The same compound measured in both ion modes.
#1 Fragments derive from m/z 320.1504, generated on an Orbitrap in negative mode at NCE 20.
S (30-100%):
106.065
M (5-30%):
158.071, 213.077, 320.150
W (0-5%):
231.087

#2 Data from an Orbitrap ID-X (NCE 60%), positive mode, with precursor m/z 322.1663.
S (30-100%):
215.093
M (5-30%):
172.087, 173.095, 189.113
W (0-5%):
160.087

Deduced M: 321.1577 from 320.1504 as [M-H]-; 321.1590 from 322.1663 as [M+H]+.
formula	C18H19N5O
fragments	from the [M-H]- precursor, 213.077 C11H9N4O-; 158.071 C9H8N3-; 106.065 C7H8N-
smiles	Cc1ccccc1NC(=O)NCc1cc(-c2ccncc2)nn1C
